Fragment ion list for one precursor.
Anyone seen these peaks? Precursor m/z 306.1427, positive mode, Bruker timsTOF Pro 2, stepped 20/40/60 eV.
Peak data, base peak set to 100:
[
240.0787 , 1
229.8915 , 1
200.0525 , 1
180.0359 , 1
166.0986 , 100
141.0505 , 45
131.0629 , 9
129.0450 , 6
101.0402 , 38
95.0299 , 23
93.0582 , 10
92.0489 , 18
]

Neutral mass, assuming [M+H]+: 306.1427 - 1.0073 = 305.1354 Da.
Candidates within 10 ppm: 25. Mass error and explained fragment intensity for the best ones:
C14H22F2NO2P -0.7 ppm, 98%
C13H18F3N3O2 +1.0 ppm, 96%
C15H22ClF2NO -1.2 ppm, 98%
C16H17F2N3O +4.8 ppm, 99%
Rather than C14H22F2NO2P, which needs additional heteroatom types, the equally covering C16H17F2N3O is selected (+4.8 ppm, RDBE 9).
Subformula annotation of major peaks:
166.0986 C8H12N3O+, loss of C8H6F2
141.0505 C8H7F2+, loss of C8H11N3O
129.0450 C8H5N2+, loss of C8H13F2NO
92.0489 C6H6N+, loss of C10H12F2N2O
Likely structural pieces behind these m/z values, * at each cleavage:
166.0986 *NCC(=O)NCc1cccnc1
141.0505 *C(C)c1ccc(F)c(F)c1
92.0489 *Cc1cccnc1
Best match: CC(NCC(=O)NCc1cccnc1)c1ccc(F)c(F)c1 [C16H17F2N3O]
